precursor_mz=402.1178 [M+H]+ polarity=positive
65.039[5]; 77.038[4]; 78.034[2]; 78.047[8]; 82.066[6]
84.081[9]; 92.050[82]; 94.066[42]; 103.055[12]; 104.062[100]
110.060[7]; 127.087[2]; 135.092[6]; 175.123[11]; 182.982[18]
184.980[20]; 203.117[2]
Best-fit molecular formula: C20H24BrN3O. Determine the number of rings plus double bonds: 10. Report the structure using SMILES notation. CC(NC(=O)C1CCCN(Cc2cccnc2)C1)c1ccc(Br)cc1. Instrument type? Bruker timsTOF Pro 2. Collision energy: 60 eV. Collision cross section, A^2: 193.6.
